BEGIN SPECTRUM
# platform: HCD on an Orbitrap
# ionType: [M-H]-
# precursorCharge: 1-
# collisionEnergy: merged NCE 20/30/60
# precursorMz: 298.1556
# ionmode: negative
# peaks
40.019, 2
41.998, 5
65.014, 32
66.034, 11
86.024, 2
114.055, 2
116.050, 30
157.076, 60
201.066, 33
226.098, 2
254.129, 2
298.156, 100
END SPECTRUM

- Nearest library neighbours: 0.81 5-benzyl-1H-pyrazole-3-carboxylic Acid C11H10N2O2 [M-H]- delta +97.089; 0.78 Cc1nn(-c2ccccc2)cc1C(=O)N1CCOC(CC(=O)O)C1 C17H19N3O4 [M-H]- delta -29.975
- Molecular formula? C17H21N3O2
- Which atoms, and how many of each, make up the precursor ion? C17H20N3O2-
- Can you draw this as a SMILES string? C(C)C1CN(C(=O)c2cc(Cc3ccccc3)[nH]n2)CCO1
